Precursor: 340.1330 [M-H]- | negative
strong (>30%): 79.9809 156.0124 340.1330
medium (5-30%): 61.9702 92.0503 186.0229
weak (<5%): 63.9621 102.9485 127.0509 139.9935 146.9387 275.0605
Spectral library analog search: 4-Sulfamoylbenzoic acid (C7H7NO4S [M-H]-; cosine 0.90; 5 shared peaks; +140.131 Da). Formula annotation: C15H23N3O4S. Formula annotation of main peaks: 186.0229 C7H8NO3S-; 156.0124 C6H6NO2S-; 92.0503 C6H6N-; 79.9809 H2NO2S-; 61.9702 NOS-. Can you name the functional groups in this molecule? amide; methoxy; tertiary amine; sulfonamide; benzene ring; pyrrolidine. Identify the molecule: Levosulpiride. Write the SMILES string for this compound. CCN1CCCC1CNC(=O)c1cc(S(N)(=O)=O)ccc1OC. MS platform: Orbitrap ID-X. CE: merged NCE 20/30/60.
